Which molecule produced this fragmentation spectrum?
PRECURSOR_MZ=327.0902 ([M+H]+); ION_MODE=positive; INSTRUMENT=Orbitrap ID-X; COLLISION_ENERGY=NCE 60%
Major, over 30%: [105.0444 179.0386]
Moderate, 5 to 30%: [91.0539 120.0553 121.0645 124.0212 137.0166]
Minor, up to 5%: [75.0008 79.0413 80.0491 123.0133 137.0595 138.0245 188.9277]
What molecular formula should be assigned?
C16H14N4O2S
SMILES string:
COc1ccc(CC(=O)Nc2nnc(-c3cccnc3)s2)cc1
What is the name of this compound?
EiM08-38386
